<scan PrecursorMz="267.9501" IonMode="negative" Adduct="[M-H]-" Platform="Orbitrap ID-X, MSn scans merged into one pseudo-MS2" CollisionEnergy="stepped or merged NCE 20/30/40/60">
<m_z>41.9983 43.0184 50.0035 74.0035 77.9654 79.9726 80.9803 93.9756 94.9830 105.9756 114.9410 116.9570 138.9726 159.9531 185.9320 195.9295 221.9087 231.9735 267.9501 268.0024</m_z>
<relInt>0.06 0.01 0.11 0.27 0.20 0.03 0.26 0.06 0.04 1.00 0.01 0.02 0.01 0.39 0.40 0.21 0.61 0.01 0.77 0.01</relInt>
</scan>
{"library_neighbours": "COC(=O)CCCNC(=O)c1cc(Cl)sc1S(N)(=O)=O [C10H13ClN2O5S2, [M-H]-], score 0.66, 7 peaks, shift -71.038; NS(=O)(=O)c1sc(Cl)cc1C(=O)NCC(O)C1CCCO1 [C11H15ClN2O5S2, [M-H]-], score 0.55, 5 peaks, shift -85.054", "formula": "C7H8ClNO4S2", "precursor_ion": "C7H7ClNO4S2-", "rdbe": "4", "smiles": "CCOC(=O)NS(=O)(=O)c1ccc(Cl)s1"}
